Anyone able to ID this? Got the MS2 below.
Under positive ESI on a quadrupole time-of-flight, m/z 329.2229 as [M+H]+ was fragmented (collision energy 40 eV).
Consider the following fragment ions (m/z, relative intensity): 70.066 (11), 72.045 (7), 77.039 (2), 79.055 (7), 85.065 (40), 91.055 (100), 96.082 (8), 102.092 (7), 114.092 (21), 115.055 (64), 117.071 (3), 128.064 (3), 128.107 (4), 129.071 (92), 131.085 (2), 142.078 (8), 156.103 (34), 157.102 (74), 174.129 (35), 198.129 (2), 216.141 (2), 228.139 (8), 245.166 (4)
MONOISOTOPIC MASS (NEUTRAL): 328.2151. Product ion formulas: 157.102 C12H13+, 129.071 C10H9+, 115.055 C9H7+, 91.055 C7H7+, 85.065 C5H9O+. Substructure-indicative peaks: 91.055 = benzyl/tropylium, 70.066 = pyrrolinium (proline/pyrrolidine immonium). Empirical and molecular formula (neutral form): C20H28N2O2. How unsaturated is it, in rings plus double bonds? 8. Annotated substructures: amide, benzene ring, pyrrolidine. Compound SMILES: c1cccc(C=CC2CCCN2C(=O)CCNC(=O)CC(C)C)c1.
